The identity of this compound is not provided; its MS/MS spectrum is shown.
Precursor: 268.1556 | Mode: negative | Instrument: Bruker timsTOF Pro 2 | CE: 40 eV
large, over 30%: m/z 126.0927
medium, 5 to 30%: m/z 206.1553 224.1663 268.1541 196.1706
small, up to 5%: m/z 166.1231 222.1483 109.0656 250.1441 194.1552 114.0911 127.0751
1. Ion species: [M-H]-
2. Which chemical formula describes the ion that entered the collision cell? C14H22NO4-
3. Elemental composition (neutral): C14H23NO4
4. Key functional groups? carboxylic acid, amide
5. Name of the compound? 3-{[(2-methyloxolan-2-yl)methyl]carbamoyl}cyclohexane-1-carboxylic acid
6. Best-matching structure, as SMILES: CC1(CNC(=O)C2CCCC(C(=O)O)C2)CCCO1
